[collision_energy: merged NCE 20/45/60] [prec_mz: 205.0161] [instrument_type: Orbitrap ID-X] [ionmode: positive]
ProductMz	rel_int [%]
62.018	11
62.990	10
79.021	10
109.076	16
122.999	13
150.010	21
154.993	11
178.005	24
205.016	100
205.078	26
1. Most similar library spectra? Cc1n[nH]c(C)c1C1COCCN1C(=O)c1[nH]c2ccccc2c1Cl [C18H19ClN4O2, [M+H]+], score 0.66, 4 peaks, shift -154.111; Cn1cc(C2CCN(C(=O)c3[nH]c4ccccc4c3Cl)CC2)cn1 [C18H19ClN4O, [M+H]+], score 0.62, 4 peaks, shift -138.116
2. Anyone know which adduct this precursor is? [M+H-H2O]+
3. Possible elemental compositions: C10H7ClN2O2 (-1.0 ppm), C7H11Cl2F3 (+1.8 ppm), C5H8Cl2N6 (+2.9 ppm); 9 CHNOPSFCl formulas within 5 ppm
4. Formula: C10H7ClN2O2
5. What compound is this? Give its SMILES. O=C(O)c1cn[nH]c1-c1ccc(Cl)cc1
